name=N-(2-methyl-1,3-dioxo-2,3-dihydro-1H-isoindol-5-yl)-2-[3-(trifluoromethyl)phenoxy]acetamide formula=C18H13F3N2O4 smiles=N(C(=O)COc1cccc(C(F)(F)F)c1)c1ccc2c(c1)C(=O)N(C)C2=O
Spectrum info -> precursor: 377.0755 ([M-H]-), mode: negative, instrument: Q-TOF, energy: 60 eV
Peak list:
MAJOR, above 30% of base peak: 161.0220
MODERATE, 5-30%: 121.0099,141.0161
MINOR, below 5%: 73.0093,160.0279,175.0513,176.0354,317.0544
Ion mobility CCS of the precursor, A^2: 187.7
